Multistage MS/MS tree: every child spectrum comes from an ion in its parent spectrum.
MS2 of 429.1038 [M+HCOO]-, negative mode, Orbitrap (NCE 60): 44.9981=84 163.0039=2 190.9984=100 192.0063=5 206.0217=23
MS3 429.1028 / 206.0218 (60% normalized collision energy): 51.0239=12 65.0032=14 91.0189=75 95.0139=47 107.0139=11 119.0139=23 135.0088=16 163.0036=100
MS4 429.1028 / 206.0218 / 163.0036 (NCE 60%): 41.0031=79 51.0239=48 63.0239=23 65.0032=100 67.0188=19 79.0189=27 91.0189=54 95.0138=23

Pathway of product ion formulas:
C18H21O12-, minus C8H15O7 gives C10H6O5-, minus C2H3O gives C8H3O4-
Chemical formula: C17H20O10. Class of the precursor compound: Coumarin glycosides. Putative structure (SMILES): COc1cc2ccc(=O)oc2c(OC2OC(CO)C(O)C(O)C2O)c1OC. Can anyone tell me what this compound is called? 6,7-dimethoxy-8-[(2S,3R,4S,5S,6R)-3,4,5-trihydroxy-6-(hydroxymethyl)oxan-2-yl]oxychromen-2-one.
